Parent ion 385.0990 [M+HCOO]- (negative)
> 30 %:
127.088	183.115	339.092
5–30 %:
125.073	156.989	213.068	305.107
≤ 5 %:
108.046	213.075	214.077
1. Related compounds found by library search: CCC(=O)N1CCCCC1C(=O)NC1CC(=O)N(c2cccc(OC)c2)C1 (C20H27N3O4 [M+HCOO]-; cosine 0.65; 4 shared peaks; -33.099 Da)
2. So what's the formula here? C16H21ClN2O2S
3. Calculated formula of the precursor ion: C17H22ClN2O4S-
4. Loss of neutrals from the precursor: CH2O2 (formic acid from the adduct) to 339.092
5. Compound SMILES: CC(SCc1cccc(Cl)c1)C(=O)N1CCCC(C(N)=O)C1
6. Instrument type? Bruker timsTOF Pro 2
7. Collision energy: stepped 20/40/60 eV
8. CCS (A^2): 186.9
